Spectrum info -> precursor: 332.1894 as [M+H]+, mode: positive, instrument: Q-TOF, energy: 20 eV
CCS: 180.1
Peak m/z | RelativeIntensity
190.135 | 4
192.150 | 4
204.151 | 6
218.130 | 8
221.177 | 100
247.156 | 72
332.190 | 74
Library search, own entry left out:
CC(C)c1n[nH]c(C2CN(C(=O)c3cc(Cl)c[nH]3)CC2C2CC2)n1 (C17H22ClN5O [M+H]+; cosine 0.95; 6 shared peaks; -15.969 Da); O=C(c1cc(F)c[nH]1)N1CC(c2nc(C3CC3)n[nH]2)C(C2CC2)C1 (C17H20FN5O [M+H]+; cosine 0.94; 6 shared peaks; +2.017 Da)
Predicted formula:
C17H22FN5O
Main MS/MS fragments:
247.156 C13H19N4O+; 218.130 C12H16N3O+
Substructures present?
amide, pyrrolidine, aryl fluoride
2D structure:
CC(C)c1n[nH]c(C2CN(C(=O)c3cc(F)c[nH]3)CC2C2CC2)n1
Compound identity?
5-[(3R,4R)-4-cyclopropyl-1-(4-fluoro-1H-pyrrole-2-carbonyl)pyrrolidin-3-yl]-3-(propan-2-yl)-1H-1,2,4-triazole
